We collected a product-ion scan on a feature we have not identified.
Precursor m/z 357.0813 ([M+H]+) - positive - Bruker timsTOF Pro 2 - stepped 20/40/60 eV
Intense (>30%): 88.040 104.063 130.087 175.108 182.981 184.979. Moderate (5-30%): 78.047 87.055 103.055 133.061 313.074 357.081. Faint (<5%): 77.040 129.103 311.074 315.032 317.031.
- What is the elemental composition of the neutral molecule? C15H21BrN2O3
- Candidate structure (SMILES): CC(NC(=O)CN(CC(=O)O)C(C)C)c1ccc(Br)cc1
